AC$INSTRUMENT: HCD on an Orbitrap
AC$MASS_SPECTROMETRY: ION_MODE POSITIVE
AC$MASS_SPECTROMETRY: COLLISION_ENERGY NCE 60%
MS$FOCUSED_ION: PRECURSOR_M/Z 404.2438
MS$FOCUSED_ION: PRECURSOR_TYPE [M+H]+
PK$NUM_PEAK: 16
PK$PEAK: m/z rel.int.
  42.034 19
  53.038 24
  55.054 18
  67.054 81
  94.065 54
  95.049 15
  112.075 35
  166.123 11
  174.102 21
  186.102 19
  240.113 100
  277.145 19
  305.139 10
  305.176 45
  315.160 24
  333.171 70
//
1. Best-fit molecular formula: C24H29N5O
2. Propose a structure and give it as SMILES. Cc1ccc(-c2cc3c(N4CCCC(C(=O)NCC5CC5)C4)nccn3n2)c(C)c1
